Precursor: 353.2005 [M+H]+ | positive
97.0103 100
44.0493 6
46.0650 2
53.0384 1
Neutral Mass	352.1933
Candidate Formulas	C17H28N4O2S (-0.2 ppm), C18H34Cl2O2 (-1.0 ppm), C15H30FN2O4P (+1.4 ppm), C10H25FN10OS (+4.2 ppm), C18H29N2O3P (+4.7 ppm); 19 CHNOPSFCl formulas within 5 ppm
Formula	C17H28N4O2S
Fragments	97.0103 C5H5S+, 44.0493 C2H6N+
Smiles	CC(NC(=O)NCC1CCN(Cc2cccs2)CC1)C(=O)N(C)C
Instrument	Orbitrap ID-X
Collision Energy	NCE 60%
